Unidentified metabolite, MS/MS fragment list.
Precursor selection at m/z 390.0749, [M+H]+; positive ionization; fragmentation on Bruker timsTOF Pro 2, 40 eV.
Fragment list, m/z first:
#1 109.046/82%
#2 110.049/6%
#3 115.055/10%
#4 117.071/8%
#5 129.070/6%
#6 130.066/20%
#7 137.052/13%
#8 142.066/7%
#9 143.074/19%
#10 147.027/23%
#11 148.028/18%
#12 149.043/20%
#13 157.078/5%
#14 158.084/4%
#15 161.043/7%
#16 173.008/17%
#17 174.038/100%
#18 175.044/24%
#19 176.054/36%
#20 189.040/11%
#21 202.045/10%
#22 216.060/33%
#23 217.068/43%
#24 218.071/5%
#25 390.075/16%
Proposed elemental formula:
C18H16FN3O2S2
Can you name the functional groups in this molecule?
aniline nitrogen, sulfonamide, benzene ring, aryl fluoride
Output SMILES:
Cc1cc(S(=O)(=O)Nc2nnc(C3(c4ccccc4)CC3)s2)ccc1F
Compound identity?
4-fluoro-3-methyl-N-[5-(1-phenylcyclopropyl)-1,3,4-thiadiazol-2-yl]benzene-1-sulfonamide
